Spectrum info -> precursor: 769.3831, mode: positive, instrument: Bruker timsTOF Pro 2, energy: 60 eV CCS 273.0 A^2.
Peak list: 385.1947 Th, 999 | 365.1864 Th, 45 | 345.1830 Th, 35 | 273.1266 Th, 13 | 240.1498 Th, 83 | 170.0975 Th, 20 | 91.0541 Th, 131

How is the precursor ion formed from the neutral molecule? [2M+H]+. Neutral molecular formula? C20H22F2N6. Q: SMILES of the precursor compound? FC(F)c1nnc2ccc(N3CC4CCN(Cc5ccccc5)CC4C3)nn12.
